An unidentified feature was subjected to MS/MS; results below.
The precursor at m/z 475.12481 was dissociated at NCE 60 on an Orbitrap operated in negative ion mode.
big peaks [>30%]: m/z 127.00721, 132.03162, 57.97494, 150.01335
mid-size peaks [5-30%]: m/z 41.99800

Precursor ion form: [M-H]-. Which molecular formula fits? C25H21FN4O3S. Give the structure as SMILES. COc1ccccc1-n1c(CNC(=O)c2ccccc2F)nnc1SCC(=O)c1ccccc1.
